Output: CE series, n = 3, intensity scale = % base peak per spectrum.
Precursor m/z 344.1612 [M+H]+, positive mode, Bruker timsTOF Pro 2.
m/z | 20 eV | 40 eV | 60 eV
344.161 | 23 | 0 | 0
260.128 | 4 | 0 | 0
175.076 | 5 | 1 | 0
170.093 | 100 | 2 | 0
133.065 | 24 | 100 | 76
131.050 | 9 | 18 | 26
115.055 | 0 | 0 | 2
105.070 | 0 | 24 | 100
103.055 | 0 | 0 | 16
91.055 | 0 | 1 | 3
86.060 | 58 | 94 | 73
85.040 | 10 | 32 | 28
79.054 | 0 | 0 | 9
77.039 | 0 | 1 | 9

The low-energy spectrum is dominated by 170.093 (C7H12N3O2+), the high-energy spectrum by 105.070 (C8H9+).
fragments: 170.093 C7H12N3O2+, 133.065 C9H9O+, 131.050 C9H7O+, 105.070 C8H9+, 103.055 C8H7+, 86.060 C4H8NO+, 85.040 C3H5N2O+
formula: C18H21N3O4
smiles: Cc1nnc(C2COCCN2C(=O)CC2CCOc3ccccc32)o1
name: 2-(3,4-dihydro-2H-1-benzopyran-4-yl)-1-[3-(5-methyl-1,3,4-oxadiazol-2-yl)morpholin-4-yl]ethan-1-one
